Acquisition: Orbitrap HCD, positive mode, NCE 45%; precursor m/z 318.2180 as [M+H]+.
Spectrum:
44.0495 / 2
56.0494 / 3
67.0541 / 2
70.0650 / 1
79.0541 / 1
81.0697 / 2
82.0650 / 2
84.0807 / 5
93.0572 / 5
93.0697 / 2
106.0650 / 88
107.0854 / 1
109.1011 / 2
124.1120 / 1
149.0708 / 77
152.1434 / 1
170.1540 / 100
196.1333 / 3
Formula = C18H27N3O2
Smiles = O=C(NCCc1cccnc1)N1CCC(C2CCOCC2)CC1
